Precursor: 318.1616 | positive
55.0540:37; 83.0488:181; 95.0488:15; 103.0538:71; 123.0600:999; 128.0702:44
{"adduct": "[M+H]+", "neutral_mass": "317.1540", "formula": "C17H20FN3O2", "smiles": "Cc1ccc(CNC(=O)C2OCCC2Cn2cccn2)cc1F", "instrument": "Orbitrap ID-X", "collision_energy": "NCE 60"}
